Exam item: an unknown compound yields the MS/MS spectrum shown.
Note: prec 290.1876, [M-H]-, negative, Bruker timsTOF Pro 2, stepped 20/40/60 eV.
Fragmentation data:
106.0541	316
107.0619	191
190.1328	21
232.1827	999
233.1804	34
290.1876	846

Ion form [M-H]-; neutral M computed as 290.1876 + 1.0073 = 291.1949.
10 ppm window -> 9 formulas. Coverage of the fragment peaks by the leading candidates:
C16H25N3O2 +0.7 ppm, 99%
C13H26FN3O3 -3.2 ppm, 68%
C14H30NO3P -5.0 ppm, 64%
C9H22FN9O +6.0 ppm, 99%
Equal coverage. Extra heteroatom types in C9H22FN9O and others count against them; C16H25N3O2 stands (+0.7 ppm, RDBE 6).
Major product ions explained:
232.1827 C14H22N3-, loss of C2H2O2
107.0619 C6H7N2-, loss of C10H17NO2
106.0541 C6H6N2-, loss of C10H18NO2
Note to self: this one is C1CC(Nc2cccc(NC(=O)CO)c2)CCN1C(C)C, C16H25N3O2.
